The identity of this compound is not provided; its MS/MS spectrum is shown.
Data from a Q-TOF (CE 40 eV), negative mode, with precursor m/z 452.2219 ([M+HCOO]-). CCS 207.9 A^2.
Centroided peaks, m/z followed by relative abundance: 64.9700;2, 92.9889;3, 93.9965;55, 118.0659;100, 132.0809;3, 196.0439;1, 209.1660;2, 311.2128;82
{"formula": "C21H33N3O3S", "groups": "sulfonamide; urea; benzene ring", "smiles": "C1CC2(CCCCC2)CCC1NC(=O)NCc1ccc(CS(=O)(=O)NC)cc1"}
